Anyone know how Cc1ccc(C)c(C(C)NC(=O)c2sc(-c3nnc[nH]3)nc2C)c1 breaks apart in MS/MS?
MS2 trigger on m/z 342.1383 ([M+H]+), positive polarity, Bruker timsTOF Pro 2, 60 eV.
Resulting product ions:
210.044:93[C7H8N5OS+] 193.019:114[C7H5N4OS+] 167.039:431[C6H7N4S+] 165.024:100[C6H5N4S+] 139.033:81[C6H7N2S+] 137.018:70[C6H5N2S+] 133.102:81[C10H13+] 131.086:55[C10H11+] 125.018:85[C5H5N2S+] 117.071:47[C9H9+] 115.055:31[C9H7+] 112.022:999 105.071:92[C8H9+] 100.010:34 95.036:124 93.046:58 91.055:54[C7H7+] 85.012:101 72.004:85 70.996:89
Collision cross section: 189.8
